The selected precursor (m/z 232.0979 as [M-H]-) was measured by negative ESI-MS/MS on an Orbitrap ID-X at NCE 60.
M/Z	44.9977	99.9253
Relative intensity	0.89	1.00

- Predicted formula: C13H15NO3
- Proposed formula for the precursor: C13H14NO3-
- What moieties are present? carboxylic acid; lactam; benzene ring
- Structure, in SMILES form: C(C)(c1ccccc1)N1CC(C(=O)O)CC1=O
